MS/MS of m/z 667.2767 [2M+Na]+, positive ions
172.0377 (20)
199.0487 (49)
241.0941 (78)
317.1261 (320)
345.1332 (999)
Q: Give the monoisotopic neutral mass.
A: 322.1430
Q: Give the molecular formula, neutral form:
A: C18H18N4O2
Q: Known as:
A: N-[1-(2-methylphenyl)ethyl]-2-(4-oxo-3,4-dihydro-1,2,3-benzotriazin-3-yl)acetamide
Q: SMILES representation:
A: c1ccc2nnn(CC(=O)NC(C)c3ccccc3C)c(=O)c2c1
Q: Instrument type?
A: Bruker timsTOF Pro 2
Q: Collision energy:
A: 40 eV
Q: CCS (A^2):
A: 245.3
